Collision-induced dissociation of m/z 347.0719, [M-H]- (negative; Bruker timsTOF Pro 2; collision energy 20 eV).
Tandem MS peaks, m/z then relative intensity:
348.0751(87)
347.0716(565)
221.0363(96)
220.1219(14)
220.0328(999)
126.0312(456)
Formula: C14H10F2N6O3
Smiles: c1(NC(=O)c2n[nH]c(C)c2[N+](=O)[O-])cc(-c2cccc(F)c2F)n[nH]1
Name: N-[3-(2,3-difluorophenyl)-1H-pyrazol-5-yl]-5-methyl-4-nitro-1H-pyrazole-3-carboxamide
